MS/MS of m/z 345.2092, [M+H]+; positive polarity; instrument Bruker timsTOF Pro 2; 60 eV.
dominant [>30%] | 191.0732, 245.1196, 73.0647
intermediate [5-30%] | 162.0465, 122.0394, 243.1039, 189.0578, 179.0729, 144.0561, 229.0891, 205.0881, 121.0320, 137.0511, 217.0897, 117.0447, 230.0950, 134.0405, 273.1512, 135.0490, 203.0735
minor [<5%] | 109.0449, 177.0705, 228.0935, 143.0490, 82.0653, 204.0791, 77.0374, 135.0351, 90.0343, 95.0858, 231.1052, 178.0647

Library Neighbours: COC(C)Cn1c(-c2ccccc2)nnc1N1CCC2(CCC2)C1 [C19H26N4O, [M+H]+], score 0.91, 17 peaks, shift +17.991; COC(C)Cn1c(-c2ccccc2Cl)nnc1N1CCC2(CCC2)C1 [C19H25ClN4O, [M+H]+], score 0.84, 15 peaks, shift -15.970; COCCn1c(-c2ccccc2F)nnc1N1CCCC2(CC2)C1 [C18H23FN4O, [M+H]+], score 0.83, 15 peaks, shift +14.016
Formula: C19H25FN4O
Precursor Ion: C19H26FN4O+
Fragments: 245.1196 C13H14FN4+, 243.1039 C13H12FN4+, 229.0891 C12H10FN4+, 191.0732 C9H8FN4+, 189.0578 C9H6FN4+, 162.0465 C8H5FN3+, 144.0561 C8H6N3+, 73.0647 C4H9O+
Groups: methoxy, benzene ring, pyrrolidine, aryl fluoride
Smiles: COC(C)Cn1c(-c2ccccc2F)nnc1N1CCC2(CCC2)C1
Name: 6-[5-(2-fluorophenyl)-4-(2-methoxypropyl)-4H-1,2,4-triazol-3-yl]-6-azaspiro[3.4]octane
